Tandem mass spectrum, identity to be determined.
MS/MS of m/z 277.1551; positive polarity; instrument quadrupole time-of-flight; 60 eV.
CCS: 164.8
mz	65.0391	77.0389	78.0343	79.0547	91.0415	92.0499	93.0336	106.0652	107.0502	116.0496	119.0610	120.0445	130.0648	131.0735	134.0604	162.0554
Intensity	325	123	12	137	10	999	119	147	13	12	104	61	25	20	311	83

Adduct [M+H]+ -> M = 277.1551 - 1.0073 = 276.1478 Da
13 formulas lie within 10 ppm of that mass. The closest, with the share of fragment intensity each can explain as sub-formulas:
C15H20N2O3 +1.6 ppm, 98%
C9H21N6O2P +5.3 ppm, 80%
C8H17FN8O2 +7.1 ppm, 80%
Fragment-based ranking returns C15H20N2O3; error = +1.6 ppm, RDBE = 7.
How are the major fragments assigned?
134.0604 C8H8NO+, loss of C7H13NO2
106.0652 C7H8N+, loss of C8H13NO3
93.0336 C6H5O+, loss of C9H16N2O2
92.0499 C6H6N+, loss of C9H15NO3
79.0547 C6H7+, loss of C9H14N2O3
77.0389 C6H5+, loss of C9H16N2O3; phenyl
65.0391 C5H5+, loss of C10H16N2O3
Fragment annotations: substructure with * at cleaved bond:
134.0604 *c1cccc(NC(C)=O)c1
92.0499 *Nc1cccc(*)c1
79.0547 *c1cccc(*)c1
77.0389 *c1cccc(*)c1
Annotation: CC(=O)Nc1cccc(C(=O)N2CCOCC2(C)C)c1, C15H20N2O3
